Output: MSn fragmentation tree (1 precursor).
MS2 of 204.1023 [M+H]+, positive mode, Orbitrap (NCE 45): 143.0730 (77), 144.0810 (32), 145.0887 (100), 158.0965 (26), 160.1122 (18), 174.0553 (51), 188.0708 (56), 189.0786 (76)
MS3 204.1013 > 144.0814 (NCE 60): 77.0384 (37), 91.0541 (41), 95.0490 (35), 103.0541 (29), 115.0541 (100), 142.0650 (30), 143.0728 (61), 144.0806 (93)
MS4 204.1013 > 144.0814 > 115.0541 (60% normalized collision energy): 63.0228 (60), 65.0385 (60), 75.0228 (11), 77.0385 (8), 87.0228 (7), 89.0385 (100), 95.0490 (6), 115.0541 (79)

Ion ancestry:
C12H14NO2+ -(C2H4O2)-> C10H10N+ -(CH3N)-> C9H7+
What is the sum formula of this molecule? C12H13NO2. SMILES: CC1=Nc2cccc(C(=O)O)c2C1(C)C.
